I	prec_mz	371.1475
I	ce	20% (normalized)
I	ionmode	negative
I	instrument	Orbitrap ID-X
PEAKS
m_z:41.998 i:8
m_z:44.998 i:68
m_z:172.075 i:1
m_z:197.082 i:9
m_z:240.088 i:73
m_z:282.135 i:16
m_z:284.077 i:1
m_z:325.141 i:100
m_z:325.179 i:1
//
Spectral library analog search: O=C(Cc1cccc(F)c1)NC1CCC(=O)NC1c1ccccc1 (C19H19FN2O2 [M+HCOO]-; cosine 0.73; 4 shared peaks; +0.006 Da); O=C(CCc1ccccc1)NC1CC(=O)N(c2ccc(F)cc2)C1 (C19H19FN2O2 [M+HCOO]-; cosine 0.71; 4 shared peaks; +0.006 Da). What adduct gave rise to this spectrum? [M+HCOO]-. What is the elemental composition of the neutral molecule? C16H18N6O2. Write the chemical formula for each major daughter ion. 325.141 C16H17N6O2-; 240.088 C12H10N5O-; 41.998 CNO-. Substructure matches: amide, pyridine. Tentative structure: CC(C)NC(=O)Cc1nnc2cc(-c3nc(C4CC4)no3)ccn12. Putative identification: 2-[7-(3-CYCLOPROPYL-1,2,4-OXADIAZOL-5-YL)-[1,2,4]TRIAZOLO[4,3-A]PYRIDIN-3-YL]-N-(PROPAN-2-YL)ACETAMIDE.
